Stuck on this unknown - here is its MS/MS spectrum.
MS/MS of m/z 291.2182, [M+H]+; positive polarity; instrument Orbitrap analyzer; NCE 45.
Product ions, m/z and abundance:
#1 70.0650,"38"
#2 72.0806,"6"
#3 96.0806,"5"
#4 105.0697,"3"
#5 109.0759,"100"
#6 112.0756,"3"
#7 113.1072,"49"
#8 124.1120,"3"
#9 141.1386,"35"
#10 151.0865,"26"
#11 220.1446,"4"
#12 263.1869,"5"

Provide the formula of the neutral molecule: C16H26N4O. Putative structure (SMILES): Cc1n[nH]c(C)c1CCC(=O)N1CCC(N2CCCC2)C1.
